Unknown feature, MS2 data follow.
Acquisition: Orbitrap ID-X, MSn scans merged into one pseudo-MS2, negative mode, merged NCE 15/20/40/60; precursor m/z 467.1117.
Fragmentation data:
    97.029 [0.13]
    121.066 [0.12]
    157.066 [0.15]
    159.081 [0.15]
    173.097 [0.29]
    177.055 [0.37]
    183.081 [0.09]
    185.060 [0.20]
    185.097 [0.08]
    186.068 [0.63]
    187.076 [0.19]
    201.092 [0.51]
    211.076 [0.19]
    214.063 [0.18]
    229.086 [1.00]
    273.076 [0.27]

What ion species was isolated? [M+Cl]-
Neutral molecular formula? C22H24O9
Chemical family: Lipids and lipid-like molecules > Prenol lipids > Terpene lactones
Molecular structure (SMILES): C=C1C(=O)OC2C1C(OC(=O)C(=CC)COC(C)=O)C(O)C(C)=C1C(=O)C3OC3(C)C12
In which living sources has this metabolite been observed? Lasiolaena santosii
